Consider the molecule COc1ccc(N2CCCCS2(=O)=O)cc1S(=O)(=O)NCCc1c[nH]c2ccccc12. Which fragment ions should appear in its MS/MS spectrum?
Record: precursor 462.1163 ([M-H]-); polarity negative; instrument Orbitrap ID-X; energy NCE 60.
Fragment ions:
319.041 | 3; 255.079 | 23; 240.056 | 3; 225.032 | 4; 212.024 | 6
199.017 | 3; 186.009 | 2; 176.094 | 37; 159.091 | 3; 79.980 | 17
78.972 | 2; 77.965 | 5; 64.969 | 9; 63.962 | 100; 61.988 | 5
61.970 | 3
